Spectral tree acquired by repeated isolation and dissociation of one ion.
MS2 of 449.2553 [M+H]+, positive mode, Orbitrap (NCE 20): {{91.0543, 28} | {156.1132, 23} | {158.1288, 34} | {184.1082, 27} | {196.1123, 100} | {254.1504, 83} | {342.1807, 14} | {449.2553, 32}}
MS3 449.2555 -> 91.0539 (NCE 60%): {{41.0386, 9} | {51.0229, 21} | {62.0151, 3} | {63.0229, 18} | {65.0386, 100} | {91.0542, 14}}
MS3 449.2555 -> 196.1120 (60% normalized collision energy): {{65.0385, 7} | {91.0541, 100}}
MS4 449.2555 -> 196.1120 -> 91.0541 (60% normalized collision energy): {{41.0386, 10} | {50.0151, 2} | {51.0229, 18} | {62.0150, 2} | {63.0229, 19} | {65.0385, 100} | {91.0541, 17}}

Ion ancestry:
C26H33N4O3+ -(C19H26N4O3)-> C7H7+
C26H33N4O3+ -(C12H19N3O3)-> C14H14N+ -(C7H7N)-> C7H7+
{"formula": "C26H32N4O3", "smiles": "NC(=O)CN1CCCN(C(=O)C2CCC(=O)N(Cc3ccccc3)C2c2ccccc2)CC1"}
